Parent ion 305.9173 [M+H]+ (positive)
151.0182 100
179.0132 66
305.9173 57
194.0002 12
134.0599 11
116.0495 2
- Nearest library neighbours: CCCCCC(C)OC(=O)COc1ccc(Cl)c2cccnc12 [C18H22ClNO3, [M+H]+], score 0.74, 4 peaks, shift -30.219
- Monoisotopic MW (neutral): 304.9104
- Molecular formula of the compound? C9H5ClINO
- What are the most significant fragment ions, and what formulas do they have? 179.0132 C9H6ClNO+, 151.0182 C8H6ClN+
- Putative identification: clioquinol
- SMILES: Oc1c(I)cc(Cl)c2cccnc12
- MS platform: Orbitrap ID-X
- Energy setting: NCE 20/45/60 merged
